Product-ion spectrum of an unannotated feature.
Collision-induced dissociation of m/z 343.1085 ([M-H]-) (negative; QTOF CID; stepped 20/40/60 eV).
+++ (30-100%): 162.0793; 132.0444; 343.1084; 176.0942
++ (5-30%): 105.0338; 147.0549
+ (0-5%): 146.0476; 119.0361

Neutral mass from [M-H]-: 343.1085 + 1.0073 = 344.1158 Da.
Formula: C16H17ClN6O, +1.6 ppm, RDBE 11 (one of 81 candidates at 10 ppm).
Peak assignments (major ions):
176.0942 C8H10N5-, loss of C8H6ClNO
162.0793 C7H8N5-, loss of C9H8ClNO
132.0444 C8H6NO-, loss of C8H10ClN5
The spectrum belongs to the C16H17ClN6O compound Cc1ccc(NC(=O)Cn2cnc3c(N(C)C)ncnc32)cc1Cl.
